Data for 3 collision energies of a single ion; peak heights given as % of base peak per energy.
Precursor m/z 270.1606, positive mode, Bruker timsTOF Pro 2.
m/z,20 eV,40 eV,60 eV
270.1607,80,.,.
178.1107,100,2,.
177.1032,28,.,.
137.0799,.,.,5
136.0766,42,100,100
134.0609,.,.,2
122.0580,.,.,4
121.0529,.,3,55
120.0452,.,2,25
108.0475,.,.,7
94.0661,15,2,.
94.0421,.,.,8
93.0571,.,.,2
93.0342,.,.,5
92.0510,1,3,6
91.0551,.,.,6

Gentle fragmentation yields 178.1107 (C10H14N2O+) as the main ion, while stronger fragmentation makes 136.0766 (C8H10NO+) the main ion.
Adduct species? [M+H]+
Formula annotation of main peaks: 178.1107 C10H14N2O+, 177.1032 C10H13N2O+, 136.0766 C8H10NO+, 121.0529 C7H7NO+, 120.0452 C7H6NO+, 94.0661 C6H8N+
Which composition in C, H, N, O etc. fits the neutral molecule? C16H19N3O
Structure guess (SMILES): Oc1ccc(N2CCN(Cc3cccnc3)CC2)cc1
